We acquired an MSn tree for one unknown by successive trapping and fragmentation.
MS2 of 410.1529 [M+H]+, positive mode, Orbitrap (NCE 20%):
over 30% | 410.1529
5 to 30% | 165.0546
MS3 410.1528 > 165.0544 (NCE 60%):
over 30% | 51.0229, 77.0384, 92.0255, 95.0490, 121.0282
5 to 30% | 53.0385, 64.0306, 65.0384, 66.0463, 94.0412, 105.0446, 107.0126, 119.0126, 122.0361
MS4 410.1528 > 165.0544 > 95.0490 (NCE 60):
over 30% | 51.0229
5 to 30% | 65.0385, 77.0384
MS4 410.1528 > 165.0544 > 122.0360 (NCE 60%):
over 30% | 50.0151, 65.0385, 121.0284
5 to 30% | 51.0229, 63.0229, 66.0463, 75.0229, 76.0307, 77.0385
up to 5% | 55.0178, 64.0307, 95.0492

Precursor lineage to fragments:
C22H24N3O3S+ -(C13H15N3S)-> C9H9O3+ -(C3H2O2)-> C6H7O+
C22H24N3O3S+ -(C13H15N3S)-> C9H9O3+ -(C2H3O)-> C7H6O2+
Formula: C22H23N3O3S
Smiles: COc1cccc(C(=O)Nc2c3c(nn2-c2cc(C)cc(C)c2)CSC3)c1OC
